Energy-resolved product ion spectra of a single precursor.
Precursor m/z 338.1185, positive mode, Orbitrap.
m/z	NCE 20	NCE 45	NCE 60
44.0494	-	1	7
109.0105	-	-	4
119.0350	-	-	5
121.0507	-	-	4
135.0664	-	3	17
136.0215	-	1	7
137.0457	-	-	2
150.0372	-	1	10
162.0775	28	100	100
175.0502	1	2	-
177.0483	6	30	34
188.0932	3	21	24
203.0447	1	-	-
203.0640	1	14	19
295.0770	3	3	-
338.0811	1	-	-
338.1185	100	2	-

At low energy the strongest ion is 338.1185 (C16H16N7S+), but at high energy 162.0775 (C7H8N5+) outgrows it.
Fragmented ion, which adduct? [M+H]+
Empirical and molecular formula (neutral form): C16H15N7S
Predicted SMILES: n1cnc(N2CCN(c3nc4ccccc4s3)CC2)c2[nH]cnc12
